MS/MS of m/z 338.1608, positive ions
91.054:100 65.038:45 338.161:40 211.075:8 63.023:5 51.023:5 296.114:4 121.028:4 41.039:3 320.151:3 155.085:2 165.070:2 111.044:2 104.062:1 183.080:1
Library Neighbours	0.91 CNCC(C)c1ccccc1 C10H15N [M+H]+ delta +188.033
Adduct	[M+H]+
Neutral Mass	337.1539
Formula	C18H19N5O2
Fragments	296.114 C15H14N5O2+; 211.075 C14H11O2+; 121.028 C7H5O2+; 91.054 C7H7+; 65.038 C5H5+; 63.023 C5H3+; 41.039 C3H5+
Diagnostic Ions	91.054 = benzyl/tropylium
Smiles	c1ccc(OCc2ccccc2)cc1C(=O)Nc1nnn(CCC)n1
Instrument	Orbitrap ID-X, MSn scans merged into one pseudo-MS2
Collision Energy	merged NCE 20/30/40/60
